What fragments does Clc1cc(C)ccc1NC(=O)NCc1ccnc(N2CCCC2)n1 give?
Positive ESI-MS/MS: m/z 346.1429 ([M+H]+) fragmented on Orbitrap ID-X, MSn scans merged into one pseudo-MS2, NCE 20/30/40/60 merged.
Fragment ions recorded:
179.1292 <1.00> [C9H15N4+], 346.1428 <0.65> [C17H21ClN5O+], 205.1084 <0.45> [C10H13N4O+], 162.1026 <0.31> [C9H12N3+], 177.1135 <0.23> [C9H13N4+], 70.0650 <0.22> [C4H8N+], 81.0446 <0.10> [C4H5N2+], 150.1025 <0.08> [C8H12N3+], 108.0556 <0.06> [C5H6N3+], 140.0262 <0.04> [C7H7ClN+], 178.1214 <0.04>, 56.0494 <0.04> [C3H6N+], 55.0291 <0.04> [C2H3N2+], 93.0447 <0.04> [C5H5N2+], 123.0664 <0.03> [C5H7N4+], 83.0603 <0.03>, 163.0615 <0.03> [C7H7N4O+], 82.0525 <0.03>, 66.0338 <0.03>, 68.0494 <0.03> [C4H6N+]
